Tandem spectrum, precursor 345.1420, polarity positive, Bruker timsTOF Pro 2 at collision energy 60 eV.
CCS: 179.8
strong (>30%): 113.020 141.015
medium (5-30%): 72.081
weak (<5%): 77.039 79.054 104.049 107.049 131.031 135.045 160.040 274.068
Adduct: [M+H]+
Neutral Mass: 344.1336
Precursor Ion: C19H19F2N2O2+
Fragments: 141.015 C7H3F2O+; 113.020 C6H3F2+; 77.039 C6H5+; 72.081 C4H10N+
Formula: C19H18F2N2O2
Smiles: Cc1cccc(NC(=O)c2cc(F)cc(F)c2)c1C(=O)N1CCCC1
